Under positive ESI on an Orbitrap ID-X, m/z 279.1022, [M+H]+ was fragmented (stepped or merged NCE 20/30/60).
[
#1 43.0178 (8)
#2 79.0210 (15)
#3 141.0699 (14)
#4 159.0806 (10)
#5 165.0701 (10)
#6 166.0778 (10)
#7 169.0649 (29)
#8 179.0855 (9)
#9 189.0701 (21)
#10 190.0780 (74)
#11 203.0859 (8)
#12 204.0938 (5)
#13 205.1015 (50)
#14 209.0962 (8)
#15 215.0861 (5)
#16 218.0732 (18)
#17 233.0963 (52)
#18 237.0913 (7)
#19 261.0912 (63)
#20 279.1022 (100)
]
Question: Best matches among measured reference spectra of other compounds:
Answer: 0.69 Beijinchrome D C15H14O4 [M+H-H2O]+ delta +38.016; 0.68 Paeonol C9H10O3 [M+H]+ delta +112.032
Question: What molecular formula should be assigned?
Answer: C18H14O3
Question: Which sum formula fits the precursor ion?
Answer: C18H15O3+
Question: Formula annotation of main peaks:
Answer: 261.0912 C18H13O2+; 233.0963 C17H13O+; 190.0780 C15H10+
Question: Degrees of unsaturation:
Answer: 12
